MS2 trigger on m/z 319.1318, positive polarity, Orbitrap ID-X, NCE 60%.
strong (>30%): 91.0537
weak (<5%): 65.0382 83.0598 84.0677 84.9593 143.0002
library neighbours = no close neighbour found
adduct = [M+H]+
formula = C16H19ClN4O
precursor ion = C16H20ClN4O+
fragments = 91.0537 C7H7+
smiles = Cn1ncc(Cl)c1C(=O)N1CCN(Cc2ccccc2)CC1
